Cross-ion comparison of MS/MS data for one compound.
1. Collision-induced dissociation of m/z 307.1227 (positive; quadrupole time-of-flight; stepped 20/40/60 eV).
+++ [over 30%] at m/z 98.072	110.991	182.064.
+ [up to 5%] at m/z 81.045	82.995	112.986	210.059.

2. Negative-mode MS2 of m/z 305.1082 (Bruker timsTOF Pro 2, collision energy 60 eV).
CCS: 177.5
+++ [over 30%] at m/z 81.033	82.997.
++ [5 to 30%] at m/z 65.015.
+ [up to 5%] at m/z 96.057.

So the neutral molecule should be 306.1154 from 307.1227 as [M+H]+, 306.1155 from 305.1082 as [M-H]-.
1. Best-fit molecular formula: C14H18N4O2S
2. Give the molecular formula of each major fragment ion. from the [M+H]+ precursor, 210.059 C10H12NO2S+, 182.064 C9H12NOS+, 110.991 C5H3OS+, 98.072 C4H8N3+, 81.045 C4H5N2+
3. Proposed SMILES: CC(C)C(NC(=O)c1cccs1)C(=O)Nc1ccn(C)n1
